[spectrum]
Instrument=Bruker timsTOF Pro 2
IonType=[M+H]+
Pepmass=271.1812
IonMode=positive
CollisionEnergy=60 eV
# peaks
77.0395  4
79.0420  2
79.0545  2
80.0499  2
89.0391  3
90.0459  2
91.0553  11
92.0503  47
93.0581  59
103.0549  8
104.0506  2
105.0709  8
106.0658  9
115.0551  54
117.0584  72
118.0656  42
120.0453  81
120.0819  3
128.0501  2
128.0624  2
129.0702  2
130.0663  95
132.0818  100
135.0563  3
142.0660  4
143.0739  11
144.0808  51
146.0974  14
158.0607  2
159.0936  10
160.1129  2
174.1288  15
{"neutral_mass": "270.1732", "precursor_ion": "C17H23N2O+", "fragments": "132.0818 C9H10N+, 130.0663 C9H8N+, 120.0453 C7H6NO+, 117.0584 C8H7N+, 93.0581 C6H7N+", "formula": "C17H22N2O", "rdbe": "8", "smiles": "CC#CCNC(=O)C(c1cccnc1)C1CCCCC1"}
